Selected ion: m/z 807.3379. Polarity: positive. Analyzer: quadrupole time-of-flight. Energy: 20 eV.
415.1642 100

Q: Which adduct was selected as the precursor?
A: [2M+Na]+
Q: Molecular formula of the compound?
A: C23H24N2O4
